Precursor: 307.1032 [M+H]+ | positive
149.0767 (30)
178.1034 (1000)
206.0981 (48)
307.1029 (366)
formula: C14H15FN4OS
fragments: 206.0981 C12H13FNO+; 178.1034 C11H13FN+
smiles: O=C(CN1CCCC1c1cccc(F)c1)Nc1nncs1
name: 2-[2-(3-fluorophenyl)pyrrolidin-1-yl]-N-(1,3,4-thiadiazol-2-yl)acetamide
instrument: Bruker timsTOF Pro 2
collision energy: 20 eV
ccs: 169.0
